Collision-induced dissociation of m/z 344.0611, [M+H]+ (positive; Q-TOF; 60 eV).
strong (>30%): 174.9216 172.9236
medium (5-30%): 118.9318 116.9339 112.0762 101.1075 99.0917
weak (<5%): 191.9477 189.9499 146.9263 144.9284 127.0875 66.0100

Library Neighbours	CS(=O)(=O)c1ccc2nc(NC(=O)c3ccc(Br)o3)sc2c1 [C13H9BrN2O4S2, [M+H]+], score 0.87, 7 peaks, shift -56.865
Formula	C13H18BrN3O3
Smiles	C1CN(C(=O)CCNC(=O)c2ccc(Br)o2)CCN1C
